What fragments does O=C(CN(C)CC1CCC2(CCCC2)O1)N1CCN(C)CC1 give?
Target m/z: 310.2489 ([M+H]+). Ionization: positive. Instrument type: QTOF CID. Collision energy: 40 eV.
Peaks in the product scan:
- 70.0655=39 [C4H8N+]
- 79.0545=68 [C6H7+]
- 81.0702=39 [C6H9+]
- 84.0812=30 [C5H10N+]
- 91.0545=40 [C7H7+]
- 93.0705=114 [C7H9+]
- 95.0859=77 [C7H11+]
- 100.0760=74 [C5H10NO+]
- 101.1079=25 [C5H13N2+]
- 119.0860=30 [C9H11+]
- 121.1016=120 [C9H13+]
- 133.1017=29 [C10H13+]
- 137.0966=24 [C9H13O+]
- 164.1437=119 [C11H18N+]
- 182.1546=999 [C11H20NO+]
